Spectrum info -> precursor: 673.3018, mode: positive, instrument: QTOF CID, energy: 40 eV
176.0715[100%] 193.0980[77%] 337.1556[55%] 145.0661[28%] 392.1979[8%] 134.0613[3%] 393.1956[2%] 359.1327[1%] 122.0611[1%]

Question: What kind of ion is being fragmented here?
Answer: [2M+H]+
Question: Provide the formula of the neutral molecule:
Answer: C20H20N2O3
Question: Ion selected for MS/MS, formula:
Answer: C40H41N4O6+
Question: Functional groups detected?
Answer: amide, benzene ring, furan
Question: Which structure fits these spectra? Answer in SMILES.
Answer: CC(=O)NCc1ccc(C(=O)NCCc2cc3ccccc3o2)cc1
